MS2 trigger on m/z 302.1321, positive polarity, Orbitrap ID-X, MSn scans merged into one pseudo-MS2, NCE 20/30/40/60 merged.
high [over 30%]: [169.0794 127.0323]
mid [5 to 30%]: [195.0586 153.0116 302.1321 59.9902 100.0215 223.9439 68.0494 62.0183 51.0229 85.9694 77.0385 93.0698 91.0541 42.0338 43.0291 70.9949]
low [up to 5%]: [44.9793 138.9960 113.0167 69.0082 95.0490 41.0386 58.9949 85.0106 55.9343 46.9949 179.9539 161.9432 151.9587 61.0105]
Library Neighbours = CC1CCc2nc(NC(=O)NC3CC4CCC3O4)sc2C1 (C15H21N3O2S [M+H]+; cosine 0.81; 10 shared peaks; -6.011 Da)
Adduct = [M+H]+
Formula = C16H19N3OS
Fragments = 195.0586 C9H11N2OS+; 169.0794 C8H13N2S+; 127.0323 C5H7N2S+
Diagnostic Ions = 77.0385 = phenyl
Groups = urea; benzene ring; thiazole
Smiles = Cc1ccc(NC(=O)Nc2nc3c(s2)CC(C)CC3)cc1
